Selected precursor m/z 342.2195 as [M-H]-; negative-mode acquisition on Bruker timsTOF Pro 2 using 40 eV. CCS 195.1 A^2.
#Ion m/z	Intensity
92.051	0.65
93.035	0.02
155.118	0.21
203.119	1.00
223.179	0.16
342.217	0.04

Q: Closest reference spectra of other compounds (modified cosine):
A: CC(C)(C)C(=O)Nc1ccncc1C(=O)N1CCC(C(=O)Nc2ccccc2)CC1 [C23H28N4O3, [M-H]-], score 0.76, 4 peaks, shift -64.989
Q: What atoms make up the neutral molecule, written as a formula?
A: C20H29N3O2
Q: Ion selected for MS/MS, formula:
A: C20H28N3O2-
Q: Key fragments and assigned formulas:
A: 223.179 C13H23N2O-, 203.119 C12H15N2O-, 155.118 C8H15N2O-, 92.051 C6H6N-
Q: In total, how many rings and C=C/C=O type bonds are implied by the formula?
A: 8
Q: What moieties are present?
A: amide; tertiary amine; benzene ring; piperidine
Q: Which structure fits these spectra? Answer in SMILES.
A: N(C(=O)C1CCN(C(=O)CN2CCCC(C)C2)CC1)c1ccccc1
